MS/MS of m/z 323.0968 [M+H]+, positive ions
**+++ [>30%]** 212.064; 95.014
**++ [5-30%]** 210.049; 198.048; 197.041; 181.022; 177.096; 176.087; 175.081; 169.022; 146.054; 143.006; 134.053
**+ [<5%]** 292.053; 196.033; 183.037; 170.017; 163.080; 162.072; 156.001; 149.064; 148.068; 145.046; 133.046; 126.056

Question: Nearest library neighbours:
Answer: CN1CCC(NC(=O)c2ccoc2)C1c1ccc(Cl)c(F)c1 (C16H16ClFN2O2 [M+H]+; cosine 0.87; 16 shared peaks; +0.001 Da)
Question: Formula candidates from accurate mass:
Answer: C16H16ClFN2O2 (+3.4 ppm), C11H21F3O3S2 (+3.4 ppm), C10H18ClF3N2O4 (-3.7 ppm), C14H18N4OS2 (-8.3 ppm), C21H16ClF (-9.1 ppm); 72 CHNOPSFCl formulas within 10 ppm
Question: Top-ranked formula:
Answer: C16H16ClFN2O2
Question: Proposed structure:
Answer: CN1CCC(NC(=O)c2ccco2)C1c1ccc(Cl)c(F)c1
Question: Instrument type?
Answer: Bruker timsTOF Pro 2
Question: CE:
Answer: 40 eV
Question: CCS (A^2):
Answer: 175.7
